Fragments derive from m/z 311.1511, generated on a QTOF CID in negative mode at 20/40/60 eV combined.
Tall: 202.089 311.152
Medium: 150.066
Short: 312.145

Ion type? [M-H]-. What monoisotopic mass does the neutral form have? 312.1586. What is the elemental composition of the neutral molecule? C17H20N4O2. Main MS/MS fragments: 202.089 C12H12NO2-, 150.066 C7H8N3O-. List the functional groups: amide; lactam; benzene ring; pyrazole. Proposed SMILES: Cc1ccccc1NC(=O)C1CCC(=O)N(c2cnn(C)c2)C1.
